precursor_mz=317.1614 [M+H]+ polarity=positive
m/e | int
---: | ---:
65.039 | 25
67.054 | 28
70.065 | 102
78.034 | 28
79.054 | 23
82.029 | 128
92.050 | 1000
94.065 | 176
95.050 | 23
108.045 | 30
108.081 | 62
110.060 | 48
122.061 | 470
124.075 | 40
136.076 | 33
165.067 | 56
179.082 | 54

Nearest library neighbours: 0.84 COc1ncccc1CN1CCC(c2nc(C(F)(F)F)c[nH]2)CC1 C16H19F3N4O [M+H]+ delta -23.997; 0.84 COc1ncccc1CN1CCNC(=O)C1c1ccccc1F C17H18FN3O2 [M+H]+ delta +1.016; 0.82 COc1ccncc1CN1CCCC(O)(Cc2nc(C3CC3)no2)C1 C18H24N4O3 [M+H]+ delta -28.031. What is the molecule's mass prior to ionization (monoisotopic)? 316.1535. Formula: C16H20N4O3. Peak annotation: 122.061 C7H8NO+; 94.065 C6H8N+; 92.050 C6H6N+. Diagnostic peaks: 70.065 = pyrrolinium (proline/pyrrolidine immonium). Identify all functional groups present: methoxy; urea; pyridine; pyrrolidine. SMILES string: COc1ncccc1CNC(=O)N1CCCC1c1cc(C)no1. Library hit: N-[(2-methoxypyridin-3-yl)methyl]-2-(3-methyl-1,2-oxazol-5-yl)pyrrolidine-1-carboxamide. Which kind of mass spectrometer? Bruker timsTOF Pro 2. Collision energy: 40 eV. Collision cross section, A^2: 172.4.
